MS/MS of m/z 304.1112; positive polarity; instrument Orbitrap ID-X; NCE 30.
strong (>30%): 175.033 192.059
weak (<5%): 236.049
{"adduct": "[M+H]+", "formula": "C15H17N3O2S", "smiles": "c1cscc1-c1nccnc1CNC(=O)OC1CCCC1"}
